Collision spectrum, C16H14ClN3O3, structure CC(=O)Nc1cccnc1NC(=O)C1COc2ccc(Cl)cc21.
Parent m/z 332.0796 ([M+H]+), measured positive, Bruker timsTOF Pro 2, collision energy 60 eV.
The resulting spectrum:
(89.039, 97) <C7H5+>
(93.045, 141) <C5H5N2+>
(99.000, 50) <C5H4Cl+>
(110.072, 241) <C5H8N3+>
(125.016, 999) <C7H6Cl+>
(153.010, 50) <C8H6ClO+>
CCS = 171.1
